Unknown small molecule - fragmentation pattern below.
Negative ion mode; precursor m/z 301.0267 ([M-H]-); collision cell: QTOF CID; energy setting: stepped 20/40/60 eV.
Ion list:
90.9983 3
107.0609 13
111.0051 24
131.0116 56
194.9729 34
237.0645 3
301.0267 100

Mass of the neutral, [M-H]- basis: 301.0267 + 1.0073 = 302.0340 Da
Of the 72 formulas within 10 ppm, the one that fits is C12H9F3N2O2S (+1.0 ppm, RDBE 8).
So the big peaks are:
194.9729 C6H2F3O2S-, loss of C6H6N2
131.0116 C6H2F3-, loss of C6H6N2O2S
111.0051 C6HF2-, loss of C6H7FN2O2S
107.0609 C6H7N2-, loss of C6HF3O2S
Suggested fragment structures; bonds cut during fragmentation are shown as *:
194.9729 *S(=O)(=O)c1cc(F)c(F)c(F)c1
131.0116 *c1cc(F)c(F)c(F)c1
107.0609 *Nc1cnccc1C
Compound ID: 3,4,5-trifluoro-N-(4-methylpyridin-3-yl)benzene-1-sulfonamide; molecular formula C12H9F3N2O2S; SMILES Cc1ccncc1NS(=O)(=O)c1cc(F)c(F)c(F)c1
